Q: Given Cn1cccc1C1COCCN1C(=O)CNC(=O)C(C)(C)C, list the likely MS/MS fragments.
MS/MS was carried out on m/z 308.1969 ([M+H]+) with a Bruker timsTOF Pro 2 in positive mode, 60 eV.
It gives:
<mz_array>68.0497 72.0443 80.0462 80.0505 82.0651 83.0610 94.0660 95.0748 96.0460 96.0821 106.0609 106.0644 108.0820 109.0529 111.0554 124.0759 126.0811</mz_array>
<intensity_array>16 31 5 18 35 6 100 13 10 83 8 15 6 5 5 24 6</intensity_array>
<ann>"C4H6N+" "C3H6NO+" "" "C5H6N+" "C5H8N+" "C4H7N2+" "C6H8N+" "C6H9N+" "C5H6NO+" "C6H10N+" "" "C7H8N+" "C7H10N+" "C6H7NO+" "C5H7N2O+" "C7H10NO+" "C6H10N2O+"</ann>
